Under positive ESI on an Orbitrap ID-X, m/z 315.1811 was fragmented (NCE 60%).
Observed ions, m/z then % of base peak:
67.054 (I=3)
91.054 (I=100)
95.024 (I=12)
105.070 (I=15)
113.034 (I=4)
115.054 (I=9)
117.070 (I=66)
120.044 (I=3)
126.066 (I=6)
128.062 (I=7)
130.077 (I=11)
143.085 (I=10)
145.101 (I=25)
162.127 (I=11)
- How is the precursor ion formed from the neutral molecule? [M+H]+
- Give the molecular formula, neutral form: C17H22N4O2
- Structure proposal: c1ccc(CC2CCN(C(=O)Nc3cn(C)nc3OC)C2)cc1
